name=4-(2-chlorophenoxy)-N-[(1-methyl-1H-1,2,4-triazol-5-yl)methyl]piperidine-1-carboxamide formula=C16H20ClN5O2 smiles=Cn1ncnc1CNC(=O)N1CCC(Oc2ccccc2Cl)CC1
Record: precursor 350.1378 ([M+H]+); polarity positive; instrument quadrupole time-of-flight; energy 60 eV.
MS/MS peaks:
84.081=6 [C5H10N+],
96.056=100 [C4H6N3+],
110.999=5 [C6H4Cl+],
131.050=2 [C9H7O+],
139.062=8,
141.010=4 [C7H6ClO+],
145.066=3 [C10H9O+]
Collision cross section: 177.8
